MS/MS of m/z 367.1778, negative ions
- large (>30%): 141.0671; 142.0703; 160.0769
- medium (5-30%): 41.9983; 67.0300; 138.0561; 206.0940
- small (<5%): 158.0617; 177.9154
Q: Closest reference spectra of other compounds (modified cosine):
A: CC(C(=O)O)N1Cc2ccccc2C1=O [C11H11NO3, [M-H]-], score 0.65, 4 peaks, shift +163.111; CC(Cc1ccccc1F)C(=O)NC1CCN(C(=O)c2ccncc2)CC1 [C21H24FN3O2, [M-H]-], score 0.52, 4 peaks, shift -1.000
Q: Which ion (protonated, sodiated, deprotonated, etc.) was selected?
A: [M-H]-
Q: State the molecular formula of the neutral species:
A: C20H24N4O3
Q: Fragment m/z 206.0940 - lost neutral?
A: C10H11NO
Q: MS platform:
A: Orbitrap ID-X
Q: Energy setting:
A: 30% (normalized)
